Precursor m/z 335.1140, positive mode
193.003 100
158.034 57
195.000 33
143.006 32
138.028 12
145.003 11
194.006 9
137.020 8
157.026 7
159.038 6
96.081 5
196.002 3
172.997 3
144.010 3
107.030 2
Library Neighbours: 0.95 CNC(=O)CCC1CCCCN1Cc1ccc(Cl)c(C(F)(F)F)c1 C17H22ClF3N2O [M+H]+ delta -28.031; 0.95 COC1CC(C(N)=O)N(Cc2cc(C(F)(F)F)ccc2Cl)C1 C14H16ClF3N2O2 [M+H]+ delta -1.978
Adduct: [M+H]+
Neutral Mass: 334.1060
Formula: C15H18ClF3N2O
Fragments: 193.003 C8H5ClF3+, 158.034 C8H5F3+, 143.006 C7H5ClF+, 138.028 C8H4F2+, 137.020 C8H3F2+
Groups: amide; tertiary amine; benzene ring; piperidine; trifluoromethyl; aryl chloride
Name: 2-(1-{[4-chloro-3-(trifluoromethyl)phenyl]methyl}piperidin-3-yl)acetamide
Smiles: NC(=O)CC1CCCN(Cc2ccc(Cl)c(C(F)(F)F)c2)C1
Instrument: Bruker timsTOF Pro 2
Collision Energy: 60 eV
Ccs: 175.7
